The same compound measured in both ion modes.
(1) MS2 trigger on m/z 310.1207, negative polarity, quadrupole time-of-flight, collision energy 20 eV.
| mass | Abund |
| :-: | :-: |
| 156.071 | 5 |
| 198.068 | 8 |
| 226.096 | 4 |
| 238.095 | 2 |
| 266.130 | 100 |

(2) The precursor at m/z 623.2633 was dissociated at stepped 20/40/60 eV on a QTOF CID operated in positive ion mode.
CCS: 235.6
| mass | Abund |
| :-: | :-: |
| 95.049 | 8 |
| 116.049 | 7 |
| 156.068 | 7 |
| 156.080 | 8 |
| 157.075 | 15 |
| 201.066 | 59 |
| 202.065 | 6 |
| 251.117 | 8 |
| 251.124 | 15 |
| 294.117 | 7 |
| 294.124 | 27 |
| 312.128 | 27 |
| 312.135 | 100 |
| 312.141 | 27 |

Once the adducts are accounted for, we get 311.1280 from 310.1207 as [M-H]-; 311.1280 from 623.2633 as [2M+H]+.
FORMULA	C17H17N3O3
FRAGMENTS	from the [M-H]- precursor, 266.130 C16H16N3O-; 198.068 C11H8N3O-; 156.071 C10H8N2-
SMILES	O=C(O)c1ccn(-c2cccc(CNC(=O)C3CC34CC4)c2)n1
